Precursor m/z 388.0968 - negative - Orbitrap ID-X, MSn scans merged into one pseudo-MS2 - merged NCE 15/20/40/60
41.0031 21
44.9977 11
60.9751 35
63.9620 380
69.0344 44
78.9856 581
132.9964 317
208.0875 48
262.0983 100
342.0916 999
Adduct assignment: [M+HCOO]-. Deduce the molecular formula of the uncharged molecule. C17H17N3O3S. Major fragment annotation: 342.0916 C17H16N3O3S-, 262.0983 C16H12N3O-, 208.0875 C13H10N3-, 132.9964 C4H5O3S-, 78.9856 CH3O2S-, 63.9620 O2S-, 60.9751 CHOS-. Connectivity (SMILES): CS(=O)(=O)CCC(=O)Nc1ccc(-n2cnc3ccccc32)cc1.
